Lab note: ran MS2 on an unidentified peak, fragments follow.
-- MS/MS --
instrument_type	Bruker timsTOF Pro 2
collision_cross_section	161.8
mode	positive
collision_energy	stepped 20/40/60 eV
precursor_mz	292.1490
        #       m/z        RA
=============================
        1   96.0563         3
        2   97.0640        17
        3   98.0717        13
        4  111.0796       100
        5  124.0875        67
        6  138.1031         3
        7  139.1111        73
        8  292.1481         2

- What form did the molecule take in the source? [M+H]+
- Which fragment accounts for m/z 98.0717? C4H8N3+
- Product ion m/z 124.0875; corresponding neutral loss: C9H12OS
- From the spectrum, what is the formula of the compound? C15H21N3OS
- What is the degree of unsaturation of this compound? 7
- Contained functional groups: benzene ring
- Top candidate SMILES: CCCn1c(C)nnc1CS(=O)c1cc(C)ccc1C
- Structure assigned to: 3-[(2,5-dimethylbenzenesulfinyl)methyl]-5-methyl-4-propyl-4H-1,2,4-triazole
